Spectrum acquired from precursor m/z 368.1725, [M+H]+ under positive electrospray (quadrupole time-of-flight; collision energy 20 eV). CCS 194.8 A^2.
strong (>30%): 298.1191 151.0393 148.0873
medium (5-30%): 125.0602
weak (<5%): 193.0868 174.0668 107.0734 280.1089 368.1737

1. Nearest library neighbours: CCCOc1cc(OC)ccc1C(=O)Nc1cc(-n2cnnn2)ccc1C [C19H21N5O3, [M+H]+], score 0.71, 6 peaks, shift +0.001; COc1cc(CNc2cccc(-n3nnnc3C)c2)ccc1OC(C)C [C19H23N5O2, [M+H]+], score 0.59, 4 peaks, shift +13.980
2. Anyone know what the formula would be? C19H21N5O3
3. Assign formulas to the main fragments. 193.0868 C11H13O3+; 151.0393 C8H7O3+; 125.0602 C7H9O2+
4. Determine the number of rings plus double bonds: 12
5. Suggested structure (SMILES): CC(C)Oc1cc(OC)ccc1C(=O)Nc1cc(-n2cnnn2)ccc1C
